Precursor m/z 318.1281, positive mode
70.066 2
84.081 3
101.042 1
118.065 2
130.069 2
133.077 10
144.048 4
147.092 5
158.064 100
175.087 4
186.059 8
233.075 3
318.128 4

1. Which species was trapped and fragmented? [M+H]+
2. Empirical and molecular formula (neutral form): C16H19N3O2S
3. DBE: 9
4. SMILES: C=CCNC(=O)C(C)SCc1nc(-c2ccc(C)cc2)no1
5. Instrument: Bruker timsTOF Pro 2
6. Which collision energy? 20 eV
7. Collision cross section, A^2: 175.3
